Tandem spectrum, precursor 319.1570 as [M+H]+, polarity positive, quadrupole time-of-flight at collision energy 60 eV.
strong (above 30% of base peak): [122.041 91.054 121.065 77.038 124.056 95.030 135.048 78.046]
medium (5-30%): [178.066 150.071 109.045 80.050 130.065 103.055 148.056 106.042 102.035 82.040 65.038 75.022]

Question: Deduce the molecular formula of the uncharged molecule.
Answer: C16H19FN4O2
Question: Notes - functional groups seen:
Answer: lactam; alcohol; benzene ring; aryl fluoride
Question: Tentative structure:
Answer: CC(O)CCc1cn(C2CCN(c3ccccc3F)C2=O)nn1
